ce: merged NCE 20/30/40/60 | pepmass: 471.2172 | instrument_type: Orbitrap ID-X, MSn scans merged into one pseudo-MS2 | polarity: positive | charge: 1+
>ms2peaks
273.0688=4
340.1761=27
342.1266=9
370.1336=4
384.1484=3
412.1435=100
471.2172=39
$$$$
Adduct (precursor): [M+H]+. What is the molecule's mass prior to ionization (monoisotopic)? 470.2100. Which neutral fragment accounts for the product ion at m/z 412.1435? C3H9N. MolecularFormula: C23H30N6O3S. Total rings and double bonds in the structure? 12. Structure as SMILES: CCCn1c(=O)c2ccc(C(=O)NC3CCCC3)cc2n2c(SCC(=O)NC(C)C)nnc12.
